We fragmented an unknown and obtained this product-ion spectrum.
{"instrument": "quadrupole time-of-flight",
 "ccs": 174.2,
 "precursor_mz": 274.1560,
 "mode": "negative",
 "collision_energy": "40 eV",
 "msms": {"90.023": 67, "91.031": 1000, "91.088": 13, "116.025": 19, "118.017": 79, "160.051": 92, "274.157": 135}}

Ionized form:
[M-H]-
What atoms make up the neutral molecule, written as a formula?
C15H21N3O2
Inferred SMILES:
CC(C)(C)C1OCCC1CNC(=O)c1c[nH]c(C#N)c1
Molecule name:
N-{[(2S,3R)-2-tert-butyloxolan-3-yl]methyl}-5-cyano-1H-pyrrole-3-carboxamide
